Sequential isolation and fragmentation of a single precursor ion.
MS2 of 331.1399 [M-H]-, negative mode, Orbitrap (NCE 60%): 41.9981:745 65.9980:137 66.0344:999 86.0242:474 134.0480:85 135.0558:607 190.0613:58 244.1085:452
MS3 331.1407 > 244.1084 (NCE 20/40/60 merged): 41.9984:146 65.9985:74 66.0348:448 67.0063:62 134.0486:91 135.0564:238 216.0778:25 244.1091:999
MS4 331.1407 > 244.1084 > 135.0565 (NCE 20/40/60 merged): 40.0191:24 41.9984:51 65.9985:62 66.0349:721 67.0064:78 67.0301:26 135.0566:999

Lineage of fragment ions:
C16H19N4O4- -(C3H5NO2)-> C13H14N3O2- -(C6H7NO)-> C7H7N2O-
Deduce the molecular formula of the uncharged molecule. C16H20N4O4
Give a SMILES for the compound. O=C(c1cc(=O)[nH]c(C2CC2)n1)N1CCC(N2CCOC2=O)CC1
